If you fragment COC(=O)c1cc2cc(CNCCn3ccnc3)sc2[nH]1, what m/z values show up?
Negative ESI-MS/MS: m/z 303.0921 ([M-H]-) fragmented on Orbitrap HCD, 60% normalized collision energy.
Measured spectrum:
MAJOR: 134.0063
MODERATE: 193.0195; 177.9962; 57.9752
